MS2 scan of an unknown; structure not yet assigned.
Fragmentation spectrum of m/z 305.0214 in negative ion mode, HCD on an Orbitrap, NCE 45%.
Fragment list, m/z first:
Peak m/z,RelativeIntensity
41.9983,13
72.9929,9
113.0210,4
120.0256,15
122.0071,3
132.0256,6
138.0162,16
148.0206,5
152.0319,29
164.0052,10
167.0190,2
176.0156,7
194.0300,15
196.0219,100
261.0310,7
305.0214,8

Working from [M-H]-: M = 305.0214 + 1.0073 = 306.0287 Da.
A 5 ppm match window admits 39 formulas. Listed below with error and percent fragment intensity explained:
C11H9F3N2O3S +0.3 ppm, 100%
C6H10ClF3N6OS +3.1 ppm, 97%
C14H8F2N2O2S +4.0 ppm, 100%
C10H8F2N2O7 -4.2 ppm, 92%
NOTE: C14H8F2N2O2S and C11H9F3N2O3S tie on coverage -> reporting C14H8F2N2O2S (+4.0 ppm, RDBE 11)
Fragment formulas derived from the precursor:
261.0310 C13H7F2N2S-, loss of CO2
194.0300 C9H4F2N2O-, loss of C5H3OS
164.0052 C7H4N2OS-, loss of C7H3F2O
138.0162 C7H2F2N-, loss of C7H5NO2S
120.0256 C7H3FN-, loss of C7H4FNO2S
113.0210 C6H3F2-, loss of C8H4N2O2S
41.9983 CNO-, loss of C13H7F2NOS; cyanate
Taken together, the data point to 3,5-DIFLUORO-N-[3-(THIOPHEN-2-YL)-1,2-OXAZOL-5-YL]BENZAMIDE (C14H8F2N2O2S; O=C(Nc1cc(-c2cccs2)no1)c1cc(F)cc(F)c1).
A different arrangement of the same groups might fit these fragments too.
